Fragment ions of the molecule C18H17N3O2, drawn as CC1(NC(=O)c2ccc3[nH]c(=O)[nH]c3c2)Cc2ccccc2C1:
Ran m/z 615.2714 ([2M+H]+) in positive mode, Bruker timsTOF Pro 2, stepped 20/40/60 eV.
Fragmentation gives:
**ABUNDANT (over 30%)** 135.0561 178.0616 308.1397
**LESS ABUNDANT (5 to 30%)** 131.0861 161.0354
Ion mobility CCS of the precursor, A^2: 223.9
